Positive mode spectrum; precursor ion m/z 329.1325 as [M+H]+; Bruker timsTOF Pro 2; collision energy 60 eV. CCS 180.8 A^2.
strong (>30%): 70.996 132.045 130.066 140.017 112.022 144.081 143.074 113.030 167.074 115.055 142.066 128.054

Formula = C18H20N2O2S
Smiles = Cc1nc(C)c(C(=O)N2CC3(CCOCC3)c3ccccc32)s1
